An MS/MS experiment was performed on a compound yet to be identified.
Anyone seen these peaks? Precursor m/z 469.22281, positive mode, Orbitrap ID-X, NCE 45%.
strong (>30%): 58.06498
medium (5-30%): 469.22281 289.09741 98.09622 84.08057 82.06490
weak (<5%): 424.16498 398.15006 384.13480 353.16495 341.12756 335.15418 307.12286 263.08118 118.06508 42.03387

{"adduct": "[M+H]+", "neutral_mass": "468.2161", "formula": "C28H28N4O3", "smiles": "CN(C)CC1CCn2cc(c3ccccc32)C2=C(C(=O)NC2=O)c2cn(c3ccccc23)CCO1", "name": "Ruboxistaurin"}
